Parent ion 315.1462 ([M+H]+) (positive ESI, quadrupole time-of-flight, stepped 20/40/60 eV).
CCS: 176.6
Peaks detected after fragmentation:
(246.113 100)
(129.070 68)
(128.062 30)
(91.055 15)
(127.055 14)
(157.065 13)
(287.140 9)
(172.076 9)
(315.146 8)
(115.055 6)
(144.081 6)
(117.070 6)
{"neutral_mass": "314.1379", "formula": "C16H18N4O3", "fragments": "246.113 C14H16NO3+, 129.070 C10H9+, 128.062 C10H8+", "smiles": "c1cnnn1CCC(=O)N1CC(C(=O)O)C(c2ccccc2)C1"}
